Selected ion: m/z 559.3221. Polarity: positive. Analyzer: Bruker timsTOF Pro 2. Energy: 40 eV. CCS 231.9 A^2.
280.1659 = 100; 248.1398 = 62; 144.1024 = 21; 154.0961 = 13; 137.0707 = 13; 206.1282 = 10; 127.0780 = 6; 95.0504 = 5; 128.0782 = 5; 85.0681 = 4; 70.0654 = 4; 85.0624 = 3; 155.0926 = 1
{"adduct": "[2M+H]+", "formula": "C14H21N3O3", "smiles": "COC(=O)CC1(NC(=O)Cc2c(C)n[nH]c2C)CCC1"}
